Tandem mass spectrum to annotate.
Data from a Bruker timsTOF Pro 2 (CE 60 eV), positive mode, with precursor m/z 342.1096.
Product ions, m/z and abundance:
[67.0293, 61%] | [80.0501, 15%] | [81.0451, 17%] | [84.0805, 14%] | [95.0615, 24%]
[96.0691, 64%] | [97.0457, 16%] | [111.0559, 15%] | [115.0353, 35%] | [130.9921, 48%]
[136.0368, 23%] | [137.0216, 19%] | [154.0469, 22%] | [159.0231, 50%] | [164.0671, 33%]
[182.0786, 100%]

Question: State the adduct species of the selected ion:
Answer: [M+H]+
Question: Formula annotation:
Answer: C12H18F3N3O3S
Question: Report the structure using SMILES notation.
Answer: CCn1cc(S(=O)(=O)N2CCC(C(O)C(F)(F)F)CC2)cn1
